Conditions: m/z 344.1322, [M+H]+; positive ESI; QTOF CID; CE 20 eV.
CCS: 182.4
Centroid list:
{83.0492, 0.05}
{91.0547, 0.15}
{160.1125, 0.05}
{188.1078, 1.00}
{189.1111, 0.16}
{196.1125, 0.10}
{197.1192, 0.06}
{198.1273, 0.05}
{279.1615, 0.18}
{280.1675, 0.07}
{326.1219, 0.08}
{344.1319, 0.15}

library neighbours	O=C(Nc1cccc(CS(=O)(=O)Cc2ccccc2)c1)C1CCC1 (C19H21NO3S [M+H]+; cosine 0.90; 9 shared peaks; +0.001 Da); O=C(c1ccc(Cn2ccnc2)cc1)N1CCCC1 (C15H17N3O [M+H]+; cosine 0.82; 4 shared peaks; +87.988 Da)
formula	C19H21NO3S
neutral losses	H2O (water) to 326.1219
diagnostic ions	91.0547 = benzyl/tropylium
name	2-methyl-N-[3-(phenylmethanesulfonylmethyl)phenyl]cyclopropane-1-carboxamide
smiles	CC1CC1C(=O)Nc1cccc(CS(=O)(=O)Cc2ccccc2)c1
